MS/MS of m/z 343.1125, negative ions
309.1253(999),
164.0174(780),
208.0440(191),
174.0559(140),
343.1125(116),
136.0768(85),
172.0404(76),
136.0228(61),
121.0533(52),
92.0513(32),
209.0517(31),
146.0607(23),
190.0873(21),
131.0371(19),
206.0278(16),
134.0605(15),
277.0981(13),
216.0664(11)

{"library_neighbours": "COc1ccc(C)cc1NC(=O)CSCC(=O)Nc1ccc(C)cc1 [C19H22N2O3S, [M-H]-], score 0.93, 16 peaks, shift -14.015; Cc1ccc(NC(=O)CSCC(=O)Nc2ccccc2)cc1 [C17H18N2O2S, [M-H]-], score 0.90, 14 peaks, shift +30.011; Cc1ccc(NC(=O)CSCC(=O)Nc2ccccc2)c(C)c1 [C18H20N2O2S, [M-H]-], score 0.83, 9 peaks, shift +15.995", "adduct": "[M-H]-", "formula": "C18H20N2O3S", "precursor_ion": "C18H19N2O3S-", "groups": "amide; methoxy; thioether; benzene ring", "smiles": "COc1ccc(C)cc1NC(=O)CSCC(=O)Nc1ccccc1", "instrument": "Bruker timsTOF Pro 2", "collision_energy": "20 eV", "ccs": "182.1"}
